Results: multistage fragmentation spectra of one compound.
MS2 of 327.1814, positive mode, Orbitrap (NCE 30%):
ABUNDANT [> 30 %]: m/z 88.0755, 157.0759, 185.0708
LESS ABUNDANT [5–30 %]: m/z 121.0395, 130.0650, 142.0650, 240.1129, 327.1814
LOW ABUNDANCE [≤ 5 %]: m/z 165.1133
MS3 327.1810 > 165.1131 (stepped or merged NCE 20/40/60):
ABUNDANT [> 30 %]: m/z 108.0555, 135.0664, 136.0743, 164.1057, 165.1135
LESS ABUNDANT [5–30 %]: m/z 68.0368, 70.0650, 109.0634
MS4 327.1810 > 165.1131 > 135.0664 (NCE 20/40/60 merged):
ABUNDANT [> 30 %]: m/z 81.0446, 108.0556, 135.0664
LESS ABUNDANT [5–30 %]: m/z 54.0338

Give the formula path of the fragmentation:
C18H23N4O2+ -(C10H10O2)-> C8H13N4+ -(C2H6)-> C6H7N4+
Adduct: [M+H]+
Formula: C18H22N4O2
Smiles: CCc1nc(C#N)c(NCC(c2ccccc2)N2CCOCC2)o1
